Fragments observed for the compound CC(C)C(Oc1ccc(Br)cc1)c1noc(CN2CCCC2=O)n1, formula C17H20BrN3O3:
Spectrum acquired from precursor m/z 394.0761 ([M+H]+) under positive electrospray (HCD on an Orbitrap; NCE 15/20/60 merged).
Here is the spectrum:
strong (>30%): 98.060 [C5H8NO+] 126.055 [C6H8NO2+] 133.064
medium (5-30%): 70.065 [C4H8N+] 148.088 [C10H12O+] 269.029 [C11H14BrN2O+] 227.007 [C10H12BrO+] 69.033 [C4H5O+]
